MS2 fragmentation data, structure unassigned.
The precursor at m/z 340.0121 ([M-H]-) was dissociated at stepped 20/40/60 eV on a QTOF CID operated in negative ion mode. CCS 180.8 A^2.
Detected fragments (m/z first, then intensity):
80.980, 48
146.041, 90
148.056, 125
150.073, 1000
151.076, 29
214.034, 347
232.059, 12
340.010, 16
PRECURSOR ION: C14H11FNO4S2-
FRAGMENTS: 214.034 C9H9FNO2S-, 150.073 C9H9FN-, 148.056 C9H7FN-
FORMULA: C14H12FNO4S2
RDBE: 9
SMILES: O=C(O)c1csc(S(=O)(=O)N2CCCc3ccc(F)cc32)c1
